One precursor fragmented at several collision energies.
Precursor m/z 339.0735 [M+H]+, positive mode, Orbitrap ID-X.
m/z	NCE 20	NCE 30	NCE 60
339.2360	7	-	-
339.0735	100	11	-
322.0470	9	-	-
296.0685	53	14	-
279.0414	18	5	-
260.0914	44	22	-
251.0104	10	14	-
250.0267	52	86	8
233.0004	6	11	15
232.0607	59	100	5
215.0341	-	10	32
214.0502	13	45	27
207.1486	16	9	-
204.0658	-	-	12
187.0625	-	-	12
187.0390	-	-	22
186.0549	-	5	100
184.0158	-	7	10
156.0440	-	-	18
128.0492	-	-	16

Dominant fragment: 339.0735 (C15H16ClN2O5+) at low energy, 186.0549 (C11H8NO2+) at high energy.
Q: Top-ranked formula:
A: C15H15ClN2O5
Q: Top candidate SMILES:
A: c1c2c(cc(Cl)c1C1NC(=O)NC(C)=C1C(=O)OCC)OCO2
Q: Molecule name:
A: ethyl 4-(6-chloro-1,3-benzodioxol-5-yl)-6-methyl-2-oxo-1,2,3,4-tetrahydro-5-pyrimidinecarboxylate
